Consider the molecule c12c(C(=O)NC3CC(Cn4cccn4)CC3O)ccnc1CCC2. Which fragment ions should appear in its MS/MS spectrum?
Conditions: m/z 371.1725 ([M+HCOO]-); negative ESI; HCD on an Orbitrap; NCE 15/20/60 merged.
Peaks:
#m/e,rel_int (%)
41.9981,11
44.9977,7
67.0296,30
83.0497,2
118.0657,3
161.0714,3
325.1668,100
